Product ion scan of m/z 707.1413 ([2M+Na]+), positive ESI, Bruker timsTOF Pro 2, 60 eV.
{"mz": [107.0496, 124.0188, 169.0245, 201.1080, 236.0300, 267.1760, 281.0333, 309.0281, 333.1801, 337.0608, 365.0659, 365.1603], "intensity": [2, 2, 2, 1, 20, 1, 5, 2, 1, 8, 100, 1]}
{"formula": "C14H13F3N4OS", "smiles": "O=C(c1cn(-c2ccccc2C(F)(F)F)nn1)N1CCSCC1"}
